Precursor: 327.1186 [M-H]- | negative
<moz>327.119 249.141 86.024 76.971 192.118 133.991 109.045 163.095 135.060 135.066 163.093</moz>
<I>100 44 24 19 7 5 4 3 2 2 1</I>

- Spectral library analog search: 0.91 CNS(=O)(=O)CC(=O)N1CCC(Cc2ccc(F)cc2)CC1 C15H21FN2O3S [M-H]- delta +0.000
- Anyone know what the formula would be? C15H21FN2O3S
- Note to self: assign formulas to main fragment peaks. 192.118 C12H15FN-; 133.991 C3H4NO3S-; 76.971 CHO2S-
- What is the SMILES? CNS(=O)(=O)CC(=O)N1CCC(Cc2ccccc2F)CC1
- Which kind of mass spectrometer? Bruker timsTOF Pro 2
- Collision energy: 20/40/60 eV combined
- Collision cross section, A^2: 176.8
